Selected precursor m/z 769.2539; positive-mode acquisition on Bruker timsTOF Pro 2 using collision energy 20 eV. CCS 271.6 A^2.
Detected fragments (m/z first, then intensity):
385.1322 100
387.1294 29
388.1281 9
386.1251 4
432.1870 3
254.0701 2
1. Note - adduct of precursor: [2M+H]+
2. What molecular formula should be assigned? C21H21ClN2O3
3. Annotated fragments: 385.1322 C21H22ClN2O3+
